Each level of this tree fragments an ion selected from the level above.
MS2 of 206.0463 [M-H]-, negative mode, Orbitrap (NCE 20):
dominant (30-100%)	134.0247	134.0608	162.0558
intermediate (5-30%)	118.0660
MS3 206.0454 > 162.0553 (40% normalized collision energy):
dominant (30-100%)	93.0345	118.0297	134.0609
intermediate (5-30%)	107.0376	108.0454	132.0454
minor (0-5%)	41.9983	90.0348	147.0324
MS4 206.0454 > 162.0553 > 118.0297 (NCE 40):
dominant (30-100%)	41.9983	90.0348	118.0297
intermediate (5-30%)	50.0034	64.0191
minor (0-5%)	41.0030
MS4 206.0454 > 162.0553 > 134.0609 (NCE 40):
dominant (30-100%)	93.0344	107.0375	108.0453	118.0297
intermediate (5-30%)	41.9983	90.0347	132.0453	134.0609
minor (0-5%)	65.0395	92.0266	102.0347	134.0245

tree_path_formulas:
C10H8NO4- -(CO2)-> C9H8NO2- -(C2H4O)-> C7H4NO-
C10H8NO4- -(CO2)-> C9H8NO2- -(CO)-> C8H8NO-
{"formula": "C10H9NO4", "smiles": "CC(C(=O)O)n1c(=O)oc2ccccc21"}
